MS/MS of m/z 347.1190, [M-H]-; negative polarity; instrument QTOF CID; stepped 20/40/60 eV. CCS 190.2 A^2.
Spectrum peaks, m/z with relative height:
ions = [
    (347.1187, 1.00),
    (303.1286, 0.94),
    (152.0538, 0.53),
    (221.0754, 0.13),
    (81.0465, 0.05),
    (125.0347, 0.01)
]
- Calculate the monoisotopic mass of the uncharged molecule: 348.1256
- Precursor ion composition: C16H19N4O3S-
- Top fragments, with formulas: 303.1286 C15H19N4OS-; 221.0754 C11H13N2OS-; 152.0538 C8H10NS-
- m/z 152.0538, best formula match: C8H10NS-
- What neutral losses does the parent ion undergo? CO2 (carbon dioxide) to 303.1286
- Formula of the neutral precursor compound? C16H20N4O3S
- RDBE: 9
- What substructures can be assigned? carboxylic acid, amide, pyrazole, thiazole
- Suggested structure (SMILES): CC(NC(=O)c1c(C(=O)O)cnn1C)c1nc2c(s1)CCCCC2
